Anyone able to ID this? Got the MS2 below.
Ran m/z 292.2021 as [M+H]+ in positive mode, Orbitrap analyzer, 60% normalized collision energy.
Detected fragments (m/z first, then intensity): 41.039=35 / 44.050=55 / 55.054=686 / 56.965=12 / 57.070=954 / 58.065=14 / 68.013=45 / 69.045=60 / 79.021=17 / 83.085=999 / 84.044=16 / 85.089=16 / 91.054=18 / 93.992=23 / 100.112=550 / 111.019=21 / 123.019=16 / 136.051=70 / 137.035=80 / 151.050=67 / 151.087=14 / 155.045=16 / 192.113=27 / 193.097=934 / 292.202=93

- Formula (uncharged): C16H25N3O2
- Compound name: 2,2-Bis((S)-4-(tert-butyl)-4,5-dihydrooxazol-2-yl)acetonitrile
- Assigned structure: CC(C)(C)C1COC(C(C#N)C2=NC(C(C)(C)C)CO2)=N1
